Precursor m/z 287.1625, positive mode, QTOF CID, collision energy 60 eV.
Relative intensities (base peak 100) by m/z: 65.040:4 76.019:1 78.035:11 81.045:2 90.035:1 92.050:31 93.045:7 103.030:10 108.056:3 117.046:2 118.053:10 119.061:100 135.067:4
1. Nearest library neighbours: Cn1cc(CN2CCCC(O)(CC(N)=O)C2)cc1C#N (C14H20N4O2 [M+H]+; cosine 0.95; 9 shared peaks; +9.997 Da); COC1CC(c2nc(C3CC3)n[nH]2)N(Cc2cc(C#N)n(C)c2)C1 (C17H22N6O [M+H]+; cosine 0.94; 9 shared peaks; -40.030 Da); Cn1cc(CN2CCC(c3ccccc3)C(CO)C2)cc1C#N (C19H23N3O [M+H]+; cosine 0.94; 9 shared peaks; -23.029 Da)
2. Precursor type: [M+H]+
3. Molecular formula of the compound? C14H18N6O
4. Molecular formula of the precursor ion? C14H19N6O+
5. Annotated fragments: 135.067 C6H7N4+; 119.061 C7H7N2+; 118.053 C7H6N2+; 103.030 C6H3N2+; 93.045 C5H5N2+; 92.050 C6H6N+; 78.035 C5H4N+; 65.040 C5H5+
6. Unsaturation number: 9
7. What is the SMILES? COC1CC(c2ncn[nH]2)N(Cc2cc(C#N)n(C)c2)C1
8. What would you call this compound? 4-{[(2S,4R)-4-methoxy-2-(1H-1,2,4-triazol-5-yl)pyrrolidin-1-yl]methyl}-1-methyl-1H-pyrrole-2-carbonitrile
